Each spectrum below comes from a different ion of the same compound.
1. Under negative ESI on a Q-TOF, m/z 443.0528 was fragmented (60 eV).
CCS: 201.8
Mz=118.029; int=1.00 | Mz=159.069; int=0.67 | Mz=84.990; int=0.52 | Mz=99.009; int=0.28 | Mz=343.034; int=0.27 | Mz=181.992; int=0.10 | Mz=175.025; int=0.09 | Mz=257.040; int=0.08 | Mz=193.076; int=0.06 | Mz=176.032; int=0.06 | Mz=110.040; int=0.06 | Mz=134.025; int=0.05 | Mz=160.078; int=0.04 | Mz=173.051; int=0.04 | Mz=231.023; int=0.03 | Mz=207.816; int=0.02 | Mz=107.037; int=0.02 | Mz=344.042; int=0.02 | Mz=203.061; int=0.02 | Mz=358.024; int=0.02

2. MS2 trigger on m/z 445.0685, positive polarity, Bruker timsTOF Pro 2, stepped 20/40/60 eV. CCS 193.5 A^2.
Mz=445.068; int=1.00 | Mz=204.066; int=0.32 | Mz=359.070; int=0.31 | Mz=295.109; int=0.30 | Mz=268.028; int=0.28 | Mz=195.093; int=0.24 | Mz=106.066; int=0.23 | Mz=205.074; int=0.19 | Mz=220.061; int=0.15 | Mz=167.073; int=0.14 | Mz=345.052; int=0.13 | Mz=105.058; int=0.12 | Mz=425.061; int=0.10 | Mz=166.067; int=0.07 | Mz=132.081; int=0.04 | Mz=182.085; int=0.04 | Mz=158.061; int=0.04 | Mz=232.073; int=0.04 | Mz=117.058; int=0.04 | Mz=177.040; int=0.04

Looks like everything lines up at 444.0601 from 443.0528 as [M-H]-; 444.0612 from 445.0685 as [M+H]+ neutral.
Which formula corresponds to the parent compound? C18H15F3N2O6S. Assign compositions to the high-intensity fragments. from the [M-H]- precursor, 181.992 C7H4NO3S-; 159.069 C10H9NO-; 118.029 C7H4NO-; 99.009 C4H3O3-; 84.990 CF3O-. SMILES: O=C(O)C1CC(=O)N(c2ccc(S(=O)(=O)Nc3cccc(OC(F)(F)F)c3)cc2)C1.
